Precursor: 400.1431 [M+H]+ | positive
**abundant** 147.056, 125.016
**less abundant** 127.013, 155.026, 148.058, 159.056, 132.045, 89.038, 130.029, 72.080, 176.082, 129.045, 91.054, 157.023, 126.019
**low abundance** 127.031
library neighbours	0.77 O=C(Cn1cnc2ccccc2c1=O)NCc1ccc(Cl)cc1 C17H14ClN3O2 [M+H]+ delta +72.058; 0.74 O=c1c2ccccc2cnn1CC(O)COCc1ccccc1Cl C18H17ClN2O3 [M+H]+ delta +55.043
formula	C21H22ClN3O3
fragments	155.026 C8H8ClO+; 147.056 C8H7N2O+; 125.016 C7H6Cl+
smiles	c1(Cl)ccc(OC)c(CC(=O)N(Cc2nc3ccccc3c(=O)[nH]2)C(C)C)c1
name	2-(5-chloro-2-methoxyphenyl)-N-[(4-oxo-3,4-dihydroquinazolin-2-yl)methyl]-N-(propan-2-yl)acetamide
instrument	Bruker timsTOF Pro 2
collision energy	60 eV
ccs	188.8
